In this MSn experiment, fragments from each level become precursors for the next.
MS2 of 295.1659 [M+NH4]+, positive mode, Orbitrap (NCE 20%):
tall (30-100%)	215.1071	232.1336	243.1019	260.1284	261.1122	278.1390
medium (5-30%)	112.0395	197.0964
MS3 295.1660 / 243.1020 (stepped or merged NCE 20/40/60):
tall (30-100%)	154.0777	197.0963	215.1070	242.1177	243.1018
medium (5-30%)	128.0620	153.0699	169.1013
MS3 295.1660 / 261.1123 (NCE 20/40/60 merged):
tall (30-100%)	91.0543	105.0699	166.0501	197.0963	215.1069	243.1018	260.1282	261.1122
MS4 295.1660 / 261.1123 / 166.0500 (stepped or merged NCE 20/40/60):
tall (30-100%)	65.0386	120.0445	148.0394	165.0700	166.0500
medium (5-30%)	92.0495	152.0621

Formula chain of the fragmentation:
C15H23N2O4+, minus H8N2O gives C15H15O3+
C15H23N2O4+, minus H6N2 gives C15H17O4+
1. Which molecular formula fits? C15H19NO4
2. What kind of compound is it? Prenol lipids / Terpene lactones
3. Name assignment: Pinthunamide
4. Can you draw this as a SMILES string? CC(=CC(=O)CC12C(=O)OC3(C)CCC1CC32)C(N)=O
